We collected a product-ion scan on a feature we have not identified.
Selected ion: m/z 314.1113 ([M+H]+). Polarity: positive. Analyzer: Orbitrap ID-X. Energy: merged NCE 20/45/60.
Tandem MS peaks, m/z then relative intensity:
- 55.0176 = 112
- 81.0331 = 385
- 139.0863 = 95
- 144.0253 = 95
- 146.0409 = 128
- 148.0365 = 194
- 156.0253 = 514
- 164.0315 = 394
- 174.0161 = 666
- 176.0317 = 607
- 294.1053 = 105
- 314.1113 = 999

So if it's [M+H]+, the molecule itself is 314.1113 - 1.0073 = 313.1040 Da.
With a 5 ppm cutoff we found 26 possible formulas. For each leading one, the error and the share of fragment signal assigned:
C10H20ClN3O6 -0.1 ppm, 78%
C9H20N3O7P +0.4 ppm, 93%
C14H14F3N3O2 +0.7 ppm, 100%
C17H13F2N3O +4.3 ppm, 94%
The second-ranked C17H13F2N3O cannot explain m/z 148.0365, whereas C14H14F3N3O2 assigns it as C6H5F3N+.
Of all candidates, C14H14F3N3O2 explains the product ions best (+0.7 ppm, RDBE 8).
My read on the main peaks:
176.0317 C7H5F3NO+, loss of C7H10N2O
174.0161 C7H3F3NO+, loss of C7H12N2O
156.0253 C7H4F2NO+, loss of C7H11FN2O
148.0365 C6H5F3N+, loss of C8H10N2O2
81.0331 C5H5O+, loss of C9H10F3N3O
Assign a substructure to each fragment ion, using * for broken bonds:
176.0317 *C(=O)c1cncc(C(F)(F)F)c1
174.0161 *C(=O)c1cncc(C(F)(F)F)c1
148.0365 *c1cncc(C(F)(F)F)c1
We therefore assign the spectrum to O=C1CC2(CCN(C(=O)c3cncc(C(F)(F)F)c3)C2)CN1, a compound of formula C14H14F3N3O2.
